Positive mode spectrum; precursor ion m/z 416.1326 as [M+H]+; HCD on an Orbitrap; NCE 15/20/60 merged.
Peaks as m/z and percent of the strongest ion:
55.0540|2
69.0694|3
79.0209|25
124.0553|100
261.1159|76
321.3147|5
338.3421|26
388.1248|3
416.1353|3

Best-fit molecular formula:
C22H22FNO4S
Structural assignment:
Cc1ccc(S(=O)(=O)N(CC(O)COc2ccccc2)c2ccc(F)cc2)cc1
